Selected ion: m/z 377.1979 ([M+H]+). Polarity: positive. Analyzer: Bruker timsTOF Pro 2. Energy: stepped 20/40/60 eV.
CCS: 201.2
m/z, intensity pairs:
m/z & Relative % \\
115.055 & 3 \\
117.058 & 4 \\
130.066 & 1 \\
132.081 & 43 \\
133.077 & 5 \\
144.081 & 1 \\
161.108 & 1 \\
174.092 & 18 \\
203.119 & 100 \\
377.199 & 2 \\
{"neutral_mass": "376.1899", "precursor_ion": "C22H25N4O2+", "formula": "C22H24N4O2", "groups": "amide, tertiary amine, benzene ring", "smiles": "CCc1ccc(-c2noc(CN3CCc4c(cccc4NC(C)=O)C3)n2)cc1"}
